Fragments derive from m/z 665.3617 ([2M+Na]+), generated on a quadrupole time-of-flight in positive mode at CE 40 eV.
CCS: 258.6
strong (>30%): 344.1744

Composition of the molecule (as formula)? C17H24FN3O2. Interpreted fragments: 344.1744 C17H24FN3NaO2+.
